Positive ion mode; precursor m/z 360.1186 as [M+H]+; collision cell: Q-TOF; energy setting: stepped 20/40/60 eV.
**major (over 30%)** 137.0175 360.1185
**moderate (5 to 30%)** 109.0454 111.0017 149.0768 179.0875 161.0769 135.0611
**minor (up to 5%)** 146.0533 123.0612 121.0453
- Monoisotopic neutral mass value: 359.1104
- Which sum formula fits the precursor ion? C18H19FN3O2S+
- What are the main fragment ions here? 179.0875 C11H12FO+; 161.0769 C11H10F+; 149.0768 C10H10F+; 146.0533 C10H7F+; 135.0611 C9H8F+; 123.0612 C8H8F+; 109.0454 C7H6F+
- Suggest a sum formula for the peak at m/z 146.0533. C10H7F+
- What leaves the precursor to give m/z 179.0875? C7H7N3OS
- Do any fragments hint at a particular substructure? 109.0454 = fluorobenzyl
- Top-ranked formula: C18H18FN3O2S
- Rings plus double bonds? 11
- Functional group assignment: amide; benzene ring; imidazole; thiazole; aryl fluoride
- Molecular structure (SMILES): O=C(NCc1cn2ccsc2n1)C1(c2cccc(F)c2)CCOCC1
